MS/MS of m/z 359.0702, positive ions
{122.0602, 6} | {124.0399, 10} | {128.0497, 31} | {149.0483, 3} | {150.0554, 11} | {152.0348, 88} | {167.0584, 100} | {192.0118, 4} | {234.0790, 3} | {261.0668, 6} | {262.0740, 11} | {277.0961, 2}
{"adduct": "[M+H]+", "candidate_formulas": "C17H14N2O5S (+1.6 ppm), C13H21F2O3PS2 (-2.4 ppm), C10H12ClFN10S (-2.9 ppm), C12H15ClN6O3S (+4.0 ppm); 146 CHNOPSFCl formulas within 10 ppm", "formula": "C17H14N2O5S", "smiles": "COc1ccc(C(=O)O)cc1NS(=O)(=O)c1cccc2cccnc12", "instrument": "Bruker timsTOF Pro 2", "collision_energy": "40 eV", "ccs": "171.2"}
